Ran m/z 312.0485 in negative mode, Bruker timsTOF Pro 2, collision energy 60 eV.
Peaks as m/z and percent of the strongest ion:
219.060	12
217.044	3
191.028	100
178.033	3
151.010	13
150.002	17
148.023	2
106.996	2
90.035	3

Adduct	[M-H]-
Formula	C12H15N3O3S2
Name	N-methyl-1-{3-oxo-8-thia-4,6-diazatricyclo[7.4.0.0,2,7]trideca-1(9),2(7),5-trien-5-yl}methanesulfonamide
Smiles	CNS(=O)(=O)Cc1nc2sc3c(c2c(=O)[nH]1)CCCC3
